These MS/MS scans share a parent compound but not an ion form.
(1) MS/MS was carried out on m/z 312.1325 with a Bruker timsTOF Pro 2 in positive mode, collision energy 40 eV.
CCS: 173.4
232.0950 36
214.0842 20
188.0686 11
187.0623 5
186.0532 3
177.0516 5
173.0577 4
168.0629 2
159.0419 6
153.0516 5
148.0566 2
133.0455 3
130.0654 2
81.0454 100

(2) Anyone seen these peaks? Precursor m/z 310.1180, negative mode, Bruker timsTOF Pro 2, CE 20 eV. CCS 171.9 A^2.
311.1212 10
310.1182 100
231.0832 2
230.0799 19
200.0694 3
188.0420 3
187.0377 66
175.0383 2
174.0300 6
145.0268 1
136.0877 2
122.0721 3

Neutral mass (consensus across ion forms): 311.1252 from 312.1325 as [M+H]+; 311.1253 from 310.1180 as [M-H]-
Formula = C15H16F3N3O
Fragments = from the [M+H]+ precursor, 232.0950 C11H13F3NO+, 214.0842 C11H11F3N+, 188.0686 C9H9F3N+, 187.0623 C9H8F3N+, 159.0419 C8H6F3+
Smiles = FC(F)(F)c1ccc(C2CN(Cc3c[nH]cn3)CCO2)cc1
